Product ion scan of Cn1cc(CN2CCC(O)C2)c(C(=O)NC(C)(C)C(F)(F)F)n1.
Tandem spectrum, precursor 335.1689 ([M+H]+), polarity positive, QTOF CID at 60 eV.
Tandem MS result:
66.035 3
68.050 6
69.046 6
71.030 8
81.046 2
83.061 14
91.036 61
93.045 10
95.061 64
109.040 4
110.072 47
111.056 3
120.056 23
123.056 8
138.067 100
220.105 2
248.101 13
